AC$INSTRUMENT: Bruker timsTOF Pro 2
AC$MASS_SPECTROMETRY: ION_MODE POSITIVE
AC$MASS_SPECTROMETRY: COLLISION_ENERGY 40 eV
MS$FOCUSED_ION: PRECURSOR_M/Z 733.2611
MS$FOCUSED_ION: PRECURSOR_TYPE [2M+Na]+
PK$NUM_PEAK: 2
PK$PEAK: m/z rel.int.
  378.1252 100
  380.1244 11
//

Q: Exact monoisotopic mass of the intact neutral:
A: 355.1354
Q: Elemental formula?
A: C19H21N3O2S
